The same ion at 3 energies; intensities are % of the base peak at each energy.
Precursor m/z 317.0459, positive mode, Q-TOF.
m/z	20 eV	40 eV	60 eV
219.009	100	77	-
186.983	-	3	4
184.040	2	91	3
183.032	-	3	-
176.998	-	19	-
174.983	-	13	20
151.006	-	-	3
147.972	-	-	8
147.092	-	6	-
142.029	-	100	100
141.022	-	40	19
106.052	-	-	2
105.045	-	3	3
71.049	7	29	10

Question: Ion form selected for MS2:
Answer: [M+H]+
Question: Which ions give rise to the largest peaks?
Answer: 219.009 C8H9Cl2N2O+; 184.040 C11H6NO2+; 176.998 C6H7Cl2N2+; 174.983 C6H5Cl2N2+; 141.022 C6H6ClN2+; 71.049 C4H7O+
Question: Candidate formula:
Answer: C13H14Cl2N2O3
Question: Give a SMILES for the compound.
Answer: CC(=O)Nc1cc(Cl)c(NC(=O)C2CCCO2)c(Cl)c1
